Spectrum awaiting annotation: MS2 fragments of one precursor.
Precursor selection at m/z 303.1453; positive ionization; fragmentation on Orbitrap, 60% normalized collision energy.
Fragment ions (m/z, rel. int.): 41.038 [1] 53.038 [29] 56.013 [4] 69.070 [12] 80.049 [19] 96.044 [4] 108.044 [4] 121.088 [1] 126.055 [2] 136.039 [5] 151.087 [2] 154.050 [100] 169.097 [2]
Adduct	[M+H]+
Fragments	80.049 C5H6N+; 69.070 C5H9+; 53.038 C4H5+
Formula	C15H18N4O3
Rdbe	9
Class	Carboxylic acids and derivatives / Carboxylic acid derivatives
Smiles	O=C(NCc1noc(C2CCCC2)n1)c1coc(C2CC2)n1
